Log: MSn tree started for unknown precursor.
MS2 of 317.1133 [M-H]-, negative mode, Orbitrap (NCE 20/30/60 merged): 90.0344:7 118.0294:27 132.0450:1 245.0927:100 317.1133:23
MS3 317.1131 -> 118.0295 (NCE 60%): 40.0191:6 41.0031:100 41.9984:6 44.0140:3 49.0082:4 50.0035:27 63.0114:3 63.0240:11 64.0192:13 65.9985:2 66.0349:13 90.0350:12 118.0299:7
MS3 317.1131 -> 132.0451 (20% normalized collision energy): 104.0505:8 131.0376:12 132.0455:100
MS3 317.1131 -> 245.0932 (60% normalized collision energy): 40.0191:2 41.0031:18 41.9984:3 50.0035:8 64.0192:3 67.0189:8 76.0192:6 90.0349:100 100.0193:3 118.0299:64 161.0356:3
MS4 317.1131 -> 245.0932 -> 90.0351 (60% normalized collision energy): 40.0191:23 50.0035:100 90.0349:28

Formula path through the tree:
C16H17N2O5- -(C9H13NO4)-> C7H4NO-
C16H17N2O5- -(C8H11NO4)-> C8H6NO-
C16H17N2O5- -(C3H4O2)-> C13H13N2O3- -(C7H9NO3)-> C6H4N-
FORMULA	C16H18N2O5
SMILES	O=C(O)CCN(C(=O)c1nccc2occc12)C1CCOCC1
